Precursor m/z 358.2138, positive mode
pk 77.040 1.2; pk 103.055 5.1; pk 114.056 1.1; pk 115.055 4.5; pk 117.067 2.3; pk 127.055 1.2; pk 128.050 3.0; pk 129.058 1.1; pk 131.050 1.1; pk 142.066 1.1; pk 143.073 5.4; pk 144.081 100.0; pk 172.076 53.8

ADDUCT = [M+H]+
CANDIDATE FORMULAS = C12H32ClN7OS (-3.5 ppm), C20H27N3O3 (+3.6 ppm), C15H28ClN7O (+6.0 ppm), C13H32FN5OS2 (+9.2 ppm); 40 CHNOPSFCl formulas within 10 ppm
FORMULA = C20H27N3O3
PRECURSOR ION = C20H28N3O3+
FRAGMENTS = 172.076 C11H10NO+; 144.081 C10H10N+; 143.073 C10H9N+
GROUPS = urea, benzene ring, pyridine, morpholine
SMILES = CC(C)CC1COCCN1C(=O)NCc1cc2ccccc2n(C)c1=O
NAME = (3S)-N-[(1-methyl-2-oxo-1,2-dihydroquinolin-3-yl)methyl]-3-(2-methylpropyl)morpholine-4-carboxamide
INSTRUMENT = Bruker timsTOF Pro 2
COLLISION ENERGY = 60 eV
